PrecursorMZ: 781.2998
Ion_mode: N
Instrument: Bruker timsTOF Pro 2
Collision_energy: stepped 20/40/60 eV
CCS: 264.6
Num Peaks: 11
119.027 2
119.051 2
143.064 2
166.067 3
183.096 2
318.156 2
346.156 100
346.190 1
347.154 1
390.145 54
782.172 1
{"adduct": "[2M-H]-", "formula": "C22H21N3O4", "smiles": "CC1(c2ccccc2)CN(C(=O)c2cc(C(=O)O)nn2-c2ccccc2)CCO1", "name": "5-(2-methyl-2-phenylmorpholine-4-carbonyl)-1-phenyl-1H-pyrazole-3-carboxylic acid"}
